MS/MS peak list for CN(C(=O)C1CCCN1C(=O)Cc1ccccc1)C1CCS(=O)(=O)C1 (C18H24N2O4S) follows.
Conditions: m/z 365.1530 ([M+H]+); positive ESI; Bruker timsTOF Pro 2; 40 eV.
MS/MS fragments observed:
91.055		100 "C7H7+",
70.064		76 "C4H8N+",
65.038		22 "C5H5+",
91.057		20
